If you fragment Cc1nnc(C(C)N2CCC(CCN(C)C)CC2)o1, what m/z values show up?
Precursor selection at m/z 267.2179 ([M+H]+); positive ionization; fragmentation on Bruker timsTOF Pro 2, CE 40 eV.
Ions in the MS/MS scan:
67.056 / 2 | 84.082 / 7 | 110.097 / 45 | 112.112 / 9 | 138.128 / 100 | 140.144 / 17 | 183.186 / 18
Ion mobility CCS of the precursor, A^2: 159.5
